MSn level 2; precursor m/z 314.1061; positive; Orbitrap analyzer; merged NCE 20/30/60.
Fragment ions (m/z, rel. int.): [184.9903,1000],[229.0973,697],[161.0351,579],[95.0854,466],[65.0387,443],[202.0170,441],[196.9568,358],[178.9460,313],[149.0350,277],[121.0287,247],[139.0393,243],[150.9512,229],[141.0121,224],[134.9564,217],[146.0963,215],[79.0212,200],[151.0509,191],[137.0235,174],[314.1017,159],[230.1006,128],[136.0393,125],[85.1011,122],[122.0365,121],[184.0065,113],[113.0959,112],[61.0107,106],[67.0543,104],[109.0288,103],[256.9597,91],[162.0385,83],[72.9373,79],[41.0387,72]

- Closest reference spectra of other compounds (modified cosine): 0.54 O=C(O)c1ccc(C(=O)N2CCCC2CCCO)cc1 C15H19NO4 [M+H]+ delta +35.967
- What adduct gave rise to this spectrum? [M+H]+
- Which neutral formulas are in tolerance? C13H17FN3O3P (-1.1 ppm), C9H18Cl2FN7 (+1.1 ppm), C14H19NO5S (+1.4 ppm), C17H16ClN3O (+2.0 ppm), C15H15N5OS (-2.9 ppm); 24 CHNOPSFCl formulas within 5 ppm
- Which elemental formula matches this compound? C14H19NO5S
- Which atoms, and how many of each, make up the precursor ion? C14H20NO5S+
- Give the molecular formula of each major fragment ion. 202.0170 C7H8NO4S+; 184.9903 C7H5O4S+; 121.0287 C7H5O2+; 95.0854 C7H11+; 65.0387 C5H5+
- Proposed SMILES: CC(C)C(C)CC(=O)NS(=O)(=O)c1ccc2c(c1)OCO2
